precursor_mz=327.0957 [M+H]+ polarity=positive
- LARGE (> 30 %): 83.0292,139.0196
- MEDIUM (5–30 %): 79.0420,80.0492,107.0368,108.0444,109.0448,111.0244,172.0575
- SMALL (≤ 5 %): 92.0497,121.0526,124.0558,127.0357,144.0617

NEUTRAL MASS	326.0878
FORMULA	C15H13F3N2O3
FRAGMENTS	111.0244 C6H4FO+, 83.0292 C5H4F+, 80.0492 C5H6N+
DIAGNOSTIC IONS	109.0448 = fluorobenzyl
SMILES	O=C(NCc1cccc(OCC(F)F)n1)c1ccc(O)cc1F
INSTRUMENT	Bruker timsTOF Pro 2
COLLISION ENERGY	60 eV
CCS	170.0
